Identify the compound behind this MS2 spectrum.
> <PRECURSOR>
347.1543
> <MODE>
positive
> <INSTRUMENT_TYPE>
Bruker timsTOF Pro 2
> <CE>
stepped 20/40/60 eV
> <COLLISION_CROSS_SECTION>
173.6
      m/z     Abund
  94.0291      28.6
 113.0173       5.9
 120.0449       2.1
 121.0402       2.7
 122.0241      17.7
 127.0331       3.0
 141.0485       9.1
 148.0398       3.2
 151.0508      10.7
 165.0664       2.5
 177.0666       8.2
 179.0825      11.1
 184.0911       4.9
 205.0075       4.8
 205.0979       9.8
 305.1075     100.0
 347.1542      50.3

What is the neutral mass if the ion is [M+H]+? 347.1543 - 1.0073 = 346.1470 Da.
Tolerance 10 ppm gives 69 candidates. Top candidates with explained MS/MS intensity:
C17H22N4O2S +2.0 ppm, 100%
C15H24FN2O4P +3.6 ppm, 100%
C12H23ClN8S +4.4 ppm, 92%
C14H20F2N4O4 +5.1 ppm, 92%
Candidate C17H22N4O2S preferred (+2.0 ppm, RDBE 9); candidates such as C15H24FN2O4P achieve the same coverage only with more heteroatom kinds.
The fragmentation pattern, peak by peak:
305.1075 C14H17N4O2S+, loss of propene (C3H6)
205.0979 C11H13N2O2+, loss of C6H10N2S
179.0825 C9H11N2O2+, loss of C8H12N2S
151.0508 C7H7N2O2+, loss of C10H16N2S
141.0485 C6H9N2S+, loss of C11H14N2O2
122.0241 C6H4NO2+, loss of C11H19N3S
94.0291 C5H4NO+, loss of C12H19N3OS
Explained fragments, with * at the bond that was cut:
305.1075 *Oc1cccc(C(=O)N2CCCN(c3nccs3)CC2)n1
179.0825 *N(*)C(=O)c1cccc(OC(C)C)n1
122.0241 *Oc1cccc(C(*)=O)n1
94.0291 *Oc1cccc(*)n1
Output: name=1-[6-(propan-2-yloxy)pyridine-2-carbonyl]-4-(1,3-thiazol-2-yl)-1,4-diazepane; formula=C17H22N4O2S; smiles=C1CCN(C(=O)c2cccc(OC(C)C)n2)CCN1c1nccs1
